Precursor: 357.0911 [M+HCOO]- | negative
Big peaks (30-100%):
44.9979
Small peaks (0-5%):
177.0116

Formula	C17H16N2O2S
Smiles	Cc1cc(C(=O)NCc2ccnc(-c3ccsc3)c2)c(C)o1
Instrument	Orbitrap ID-X
Collision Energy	NCE 60%
